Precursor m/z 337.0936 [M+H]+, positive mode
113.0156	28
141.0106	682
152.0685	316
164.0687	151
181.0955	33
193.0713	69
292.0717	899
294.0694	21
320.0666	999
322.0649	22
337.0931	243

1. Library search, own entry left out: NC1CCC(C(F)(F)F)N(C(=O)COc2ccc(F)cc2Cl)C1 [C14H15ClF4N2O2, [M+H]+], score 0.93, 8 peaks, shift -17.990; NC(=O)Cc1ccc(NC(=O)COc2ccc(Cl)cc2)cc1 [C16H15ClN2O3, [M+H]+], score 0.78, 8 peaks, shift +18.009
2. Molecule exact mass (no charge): 336.0852
3. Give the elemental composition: C14H16ClF3N2O2
4. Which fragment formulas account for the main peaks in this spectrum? 320.0666 C14H14ClF3NO2+; 292.0717 C13H14ClF3NO+; 164.0687 C7H9F3N+; 152.0685 C6H9F3N+; 141.0106 C7H6ClO+
5. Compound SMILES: NC1CCC(C(F)(F)F)N(C(=O)COc2ccc(Cl)cc2)C1
6. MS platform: Bruker timsTOF Pro 2
7. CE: 20 eV
8. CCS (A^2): 168.2
